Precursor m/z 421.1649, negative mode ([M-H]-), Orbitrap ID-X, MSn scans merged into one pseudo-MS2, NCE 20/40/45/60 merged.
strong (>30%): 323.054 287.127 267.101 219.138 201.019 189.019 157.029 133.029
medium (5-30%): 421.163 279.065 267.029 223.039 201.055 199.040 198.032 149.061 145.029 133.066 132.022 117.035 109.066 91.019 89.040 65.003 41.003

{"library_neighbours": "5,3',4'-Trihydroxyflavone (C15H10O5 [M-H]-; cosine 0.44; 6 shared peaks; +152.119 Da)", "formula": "C25H26O6", "fragments": "279.065 C17H11O4-; 267.101 C17H15O3-; 267.029 C15H7O5-; 223.039 C14H7O3-; 91.019 C6H3O-", "np_class": "Shikimates and Phenylpropanoids; Isoflavonoids", "smiles": "c12occ(-c3ccc(O)cc3O)c(=O)c1c(O)c(CC=C(C)C)c(O)c2CC=C(C)C", "name": "8-prenylluteone"}
